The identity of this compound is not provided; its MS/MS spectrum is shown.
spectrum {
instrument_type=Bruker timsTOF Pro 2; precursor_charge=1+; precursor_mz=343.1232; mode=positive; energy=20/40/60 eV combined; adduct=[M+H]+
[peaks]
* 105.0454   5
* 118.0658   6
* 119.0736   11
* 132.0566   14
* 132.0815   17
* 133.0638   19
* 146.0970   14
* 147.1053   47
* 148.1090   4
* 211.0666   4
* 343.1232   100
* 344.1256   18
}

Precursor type [M+H]+; M(neutral) = 343.1232 - 1.0073 = 342.1159 Da.
Accurate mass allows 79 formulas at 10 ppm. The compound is C17H18N4O2S (+2.6 ppm, 11 rings plus double bonds).
Given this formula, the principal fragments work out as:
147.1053 C10H13N+, loss of C7H6N3O2S
146.0970 C10H12N+, loss of C7H7N3O2S
132.0815 C9H10N+, loss of C8H9N3O2S
132.0566 C7H6N3+, loss of C10H13NO2S
119.0736 C8H9N+, loss of C9H10N3O2S
118.0658 C8H8N+, loss of C9H11N3O2S
Fragment-to-structure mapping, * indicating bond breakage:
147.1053 *c1ccc2c(c1)N(C)CCC2
146.0970 *c1ccc2c(c1)N(C)CCC2
132.0815 *c1ccc2c(c1)N(*)CCC2
132.0566 *Nc1ccc2[nH]ncc2c1
Solution: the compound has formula C17H18N4O2S and SMILES c1n[nH]c2ccc(NS(=O)(=O)c3ccc4c(c3)N(C)CCC4)cc12.
